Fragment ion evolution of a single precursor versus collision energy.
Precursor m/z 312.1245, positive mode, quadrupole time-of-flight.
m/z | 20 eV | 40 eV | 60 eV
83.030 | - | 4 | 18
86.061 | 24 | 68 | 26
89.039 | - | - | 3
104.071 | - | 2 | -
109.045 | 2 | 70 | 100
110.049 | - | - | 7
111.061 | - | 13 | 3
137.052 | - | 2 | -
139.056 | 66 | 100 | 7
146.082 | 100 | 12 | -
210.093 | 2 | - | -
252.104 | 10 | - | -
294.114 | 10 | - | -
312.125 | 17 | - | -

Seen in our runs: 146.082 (C6H12NO3+) tops the low-energy scan, 109.045 (C7H6F+) tops the high-energy scan.
ADDUCT	[M+H]+
FORMULA	C15H18FNO5
SMILES	C(C(=O)N1CCOCC1CC(=O)O)c1cc(F)ccc1OC
